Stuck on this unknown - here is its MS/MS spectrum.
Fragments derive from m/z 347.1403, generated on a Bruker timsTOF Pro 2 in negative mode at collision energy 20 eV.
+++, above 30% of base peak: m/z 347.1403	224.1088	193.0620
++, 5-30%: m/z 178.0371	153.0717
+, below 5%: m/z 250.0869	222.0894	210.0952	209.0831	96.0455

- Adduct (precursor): [M-H]-
- Computed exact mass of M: 348.1474
- Deduce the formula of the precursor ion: C21H19N2O3-
- Formula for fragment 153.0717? C12H9-
- Loss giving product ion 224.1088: C6H5NO2
- From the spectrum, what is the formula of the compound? C21H20N2O3
- Ring/double-bond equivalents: 13
- Connectivity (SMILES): c1cc(C(=O)N(C)CC(=O)NCc2ccco2)ccc1-c1ccccc1
